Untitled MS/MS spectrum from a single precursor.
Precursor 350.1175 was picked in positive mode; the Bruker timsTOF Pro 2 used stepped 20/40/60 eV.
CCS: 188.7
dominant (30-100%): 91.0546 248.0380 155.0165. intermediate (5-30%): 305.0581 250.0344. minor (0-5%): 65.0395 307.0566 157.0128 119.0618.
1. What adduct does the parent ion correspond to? [M+H]+
2. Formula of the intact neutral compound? C16H19N3O4S
3. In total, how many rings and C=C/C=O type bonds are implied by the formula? 9
4. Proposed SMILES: C(C)NC(=O)CNC(=O)c1ccn(S(=O)(=O)c2ccc(C)cc2)c1
